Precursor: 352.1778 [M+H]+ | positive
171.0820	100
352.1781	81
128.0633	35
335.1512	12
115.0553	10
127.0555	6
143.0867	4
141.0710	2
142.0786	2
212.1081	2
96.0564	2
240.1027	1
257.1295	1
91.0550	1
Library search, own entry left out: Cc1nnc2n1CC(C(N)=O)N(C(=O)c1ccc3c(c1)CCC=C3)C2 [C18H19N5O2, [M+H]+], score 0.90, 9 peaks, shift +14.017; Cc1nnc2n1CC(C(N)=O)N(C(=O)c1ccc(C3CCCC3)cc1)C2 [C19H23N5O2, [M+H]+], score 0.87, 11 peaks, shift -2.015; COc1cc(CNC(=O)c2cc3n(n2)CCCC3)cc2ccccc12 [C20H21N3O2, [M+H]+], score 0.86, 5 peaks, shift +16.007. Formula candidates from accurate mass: C19H21N5O2 (+2.8 ppm), C16H25N5O2S (-6.8 ppm), C16H27F2NO3S (+7.3 ppm); 38 CHNOPSFCl formulas within 10 ppm. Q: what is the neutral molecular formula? C19H21N5O2. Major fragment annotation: 335.1512 C19H19N4O2+; 171.0820 C12H11O+; 128.0633 C10H8+. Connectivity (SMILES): Cc1nnc2n1CC(C(N)=O)N(C(=O)c1ccc(C3=CCCC3)cc1)C2. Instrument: Bruker timsTOF Pro 2. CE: stepped 20/40/60 eV. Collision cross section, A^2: 192.5.
